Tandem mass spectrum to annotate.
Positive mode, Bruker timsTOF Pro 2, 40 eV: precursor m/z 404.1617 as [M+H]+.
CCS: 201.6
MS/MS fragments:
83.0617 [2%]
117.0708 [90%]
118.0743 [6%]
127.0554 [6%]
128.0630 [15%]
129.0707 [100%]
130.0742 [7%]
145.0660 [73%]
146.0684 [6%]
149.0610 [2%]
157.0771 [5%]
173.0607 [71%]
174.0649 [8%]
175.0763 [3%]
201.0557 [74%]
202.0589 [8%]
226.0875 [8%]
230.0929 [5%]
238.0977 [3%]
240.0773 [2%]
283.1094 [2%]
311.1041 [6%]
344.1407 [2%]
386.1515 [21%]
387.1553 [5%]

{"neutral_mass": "403.1532", "precursor_ion": "C23H22N3O4+", "fragments": "386.1515 C23H20N3O3+, 201.0557 C12H9O3+, 173.0607 C11H9O2+, 145.0660 C10H9O+, 129.0707 C10H9+, 128.0630 C10H8+, 127.0554 C10H7+, 117.0708 C9H9+", "neutral_losses": "H2O (water) to 386.1515", "formula": "C23H21N3O4", "rdbe": "15", "groups": "amide; benzene ring; pyrazole", "smiles": "Cc1ccc2c(=O)cc(C(=O)Nc3c(C)n(C)n(-c4ccccc4)c3=O)oc2c1C"}
